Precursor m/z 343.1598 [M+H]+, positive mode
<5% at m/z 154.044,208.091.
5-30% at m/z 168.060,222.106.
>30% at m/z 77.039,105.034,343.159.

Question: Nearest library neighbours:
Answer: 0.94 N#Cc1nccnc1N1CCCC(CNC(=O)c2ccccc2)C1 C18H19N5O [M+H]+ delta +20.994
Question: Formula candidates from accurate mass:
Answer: C18H22N4OS (+3.2 ppm), C12H22ClF3N6 (-6.2 ppm), C22H24ClF (-7.4 ppm), C15H28F2O2S2 (+7.7 ppm); 52 CHNOPSFCl formulas within 10 ppm
Question: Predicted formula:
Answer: C18H22N4OS
Question: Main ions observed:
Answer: 222.106 C11H16N3S+, 168.060 C7H10N3S+, 154.044 C6H8N3S+, 105.034 C7H5O+, 77.039 C6H5+
Question: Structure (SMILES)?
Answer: CSc1cncc(N2CCCC(CNC(=O)c3ccccc3)C2)n1
Question: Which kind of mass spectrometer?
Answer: Bruker timsTOF Pro 2
Question: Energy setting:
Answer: stepped 20/40/60 eV
Question: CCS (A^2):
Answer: 180.3
